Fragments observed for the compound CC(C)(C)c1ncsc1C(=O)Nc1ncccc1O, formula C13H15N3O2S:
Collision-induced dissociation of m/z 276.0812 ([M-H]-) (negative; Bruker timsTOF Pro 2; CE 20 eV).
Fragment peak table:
High [over 30%] | 135.0201 [C6H3N2O2-] 276.0818 [C13H14N3O2S-]
Mid [5 to 30%] | 140.0534 [C7H10NS-] 113.0435
